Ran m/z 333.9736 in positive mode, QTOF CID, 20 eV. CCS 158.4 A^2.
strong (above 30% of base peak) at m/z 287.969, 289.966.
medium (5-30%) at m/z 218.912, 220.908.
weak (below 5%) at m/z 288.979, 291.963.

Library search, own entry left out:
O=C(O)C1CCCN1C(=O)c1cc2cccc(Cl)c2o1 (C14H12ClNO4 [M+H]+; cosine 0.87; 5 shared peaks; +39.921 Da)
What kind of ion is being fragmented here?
[M+H]+
Anyone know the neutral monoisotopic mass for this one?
332.9670
Elemental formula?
C11H12BrNO4S
Can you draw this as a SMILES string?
O=C(O)C1CCCN1S(=O)(=O)c1ccc(Br)cc1
